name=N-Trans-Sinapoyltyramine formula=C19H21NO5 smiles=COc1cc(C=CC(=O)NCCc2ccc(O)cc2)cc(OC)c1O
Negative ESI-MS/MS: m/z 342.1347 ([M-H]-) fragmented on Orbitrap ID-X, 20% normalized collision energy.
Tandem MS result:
peaks = [(208.0612, 4, "C10H10NO4-"), (327.1115, 31, "C18H17NO5-"), (342.1349, 100, "C19H20NO5-")]
